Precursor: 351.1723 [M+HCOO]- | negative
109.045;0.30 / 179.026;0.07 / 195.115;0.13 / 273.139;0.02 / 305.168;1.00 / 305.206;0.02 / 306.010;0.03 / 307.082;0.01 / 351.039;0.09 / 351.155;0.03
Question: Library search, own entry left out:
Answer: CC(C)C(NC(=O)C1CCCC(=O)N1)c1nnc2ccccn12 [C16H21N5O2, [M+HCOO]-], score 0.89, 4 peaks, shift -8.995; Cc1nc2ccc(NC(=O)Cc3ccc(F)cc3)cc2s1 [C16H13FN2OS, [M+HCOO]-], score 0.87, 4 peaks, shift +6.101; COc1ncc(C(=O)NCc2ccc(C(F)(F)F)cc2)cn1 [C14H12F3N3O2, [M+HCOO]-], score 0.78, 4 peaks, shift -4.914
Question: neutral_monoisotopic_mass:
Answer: 306.1744
Question: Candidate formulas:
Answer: C7H21F3N8O2 (+0.5 ppm), C17H23FN2O2 (-0.8 ppm), C15H28FO3P (-6.2 ppm); 17 CHNOPSFCl formulas within 10 ppm
Question: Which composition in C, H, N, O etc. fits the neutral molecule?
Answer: C17H23FN2O2
Question: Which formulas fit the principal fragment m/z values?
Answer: 305.168 C17H22FN2O2-; 109.045 C7H6F-
Question: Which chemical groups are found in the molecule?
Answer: amide; alcohol; tertiary amine; benzene ring; pyrrolidine; aryl fluoride
Question: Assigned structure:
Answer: O=C(Cc1cccc(F)c1)NC1CCCC1N1CCC(O)C1
Question: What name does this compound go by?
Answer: 2-(3-fluorophenyl)-N-[(1R,2S)-2-(3-hydroxypyrrolidin-1-yl)cyclopentyl]acetamide
Question: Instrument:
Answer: Bruker timsTOF Pro 2
Question: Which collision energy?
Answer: stepped 20/40/60 eV
Question: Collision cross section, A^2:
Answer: 180.8
